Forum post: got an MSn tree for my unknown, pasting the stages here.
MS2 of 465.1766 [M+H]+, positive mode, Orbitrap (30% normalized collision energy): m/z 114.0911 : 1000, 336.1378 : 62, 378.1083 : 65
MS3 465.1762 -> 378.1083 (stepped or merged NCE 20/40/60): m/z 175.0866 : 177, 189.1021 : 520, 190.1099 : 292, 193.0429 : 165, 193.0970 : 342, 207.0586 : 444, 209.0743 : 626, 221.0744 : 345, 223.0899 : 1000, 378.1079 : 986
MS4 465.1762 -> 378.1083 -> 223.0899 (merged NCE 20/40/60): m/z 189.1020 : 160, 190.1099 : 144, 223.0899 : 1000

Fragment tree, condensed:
C22H27F2N4O3S+ -(C4H9NO)-> C18H18F2N3O2S+ -(C7H3F2NO)-> C11H15N2OS+
formula: C22H26F2N4O3S
smiles: O=C(CSc1nc(=O)n(CCN2CCOCC2)c2c1CCCC2)Nc1ccc(F)c(F)c1
